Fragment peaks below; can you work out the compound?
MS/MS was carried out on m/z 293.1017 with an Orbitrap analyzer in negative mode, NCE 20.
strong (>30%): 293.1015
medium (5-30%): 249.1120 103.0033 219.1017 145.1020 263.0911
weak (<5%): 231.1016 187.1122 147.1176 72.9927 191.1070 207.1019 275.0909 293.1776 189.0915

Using [M-H]-, the arithmetic 293.1017 + 1.0073 gives 294.1090 Da for M.
With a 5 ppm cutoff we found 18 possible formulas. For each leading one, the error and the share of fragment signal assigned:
C9H19N4O5P -1.1 ppm, 100%
C10H19ClN4O4 -1.7 ppm, 88%
C15H18O6 -4.6 ppm, 100%
Fragment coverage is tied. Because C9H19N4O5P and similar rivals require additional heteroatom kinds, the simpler C15H18O6 is chosen (-4.6 ppm; RDBE 7).
Interpreting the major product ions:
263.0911 C14H15O5-, loss of formaldehyde (CH2O)
249.1120 C14H17O4-, loss of carbon dioxide (CO2)
219.1017 C13H15O3-, loss of C2H2O3
145.1020 C11H13-, loss of C4H4O6
103.0033 C3H3O4-, loss of C12H14O2
Portions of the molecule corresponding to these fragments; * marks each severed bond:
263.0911 *C1(O)C(=O)OCC2C(C(=O)O)=CC3C(C)C(C)=CC231
249.1120 *C1=CC2C(C)C(C)=CC23C1COC(=O)C3(O)CO
219.1017 *C1=CC2C(C)C(C)=CC23C1COC(=O)C3(*)O
103.0033 *OC(=O)C(*)(O)CO
Answer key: Pentalenolactone O (C15H18O6); SMILES CC1=CC23C(COC(=O)C2(O)CO)C(C(=O)O)=CC3C1C
